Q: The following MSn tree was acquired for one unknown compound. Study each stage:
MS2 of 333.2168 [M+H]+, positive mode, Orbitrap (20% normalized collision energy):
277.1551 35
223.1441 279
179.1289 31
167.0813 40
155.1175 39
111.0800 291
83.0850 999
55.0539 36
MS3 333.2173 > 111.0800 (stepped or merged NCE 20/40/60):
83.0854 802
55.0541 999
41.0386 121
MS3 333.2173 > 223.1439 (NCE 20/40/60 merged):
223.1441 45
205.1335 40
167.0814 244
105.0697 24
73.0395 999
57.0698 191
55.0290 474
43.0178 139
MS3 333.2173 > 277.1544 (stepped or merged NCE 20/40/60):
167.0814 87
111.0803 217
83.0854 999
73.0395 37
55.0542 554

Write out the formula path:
C19H29N2O3+ -(C12H18N2O2)-> C7H11O+
C19H29N2O3+ -(C7H10O)-> C12H19N2O2+
C19H29N2O3+ -(C4H8)-> C15H21N2O3+
FORMULA	C19H28N2O3
SMILES	N(NC(=O)C1CCCCC1)C(=O)COc1ccc(C(C)(C)C)cc1
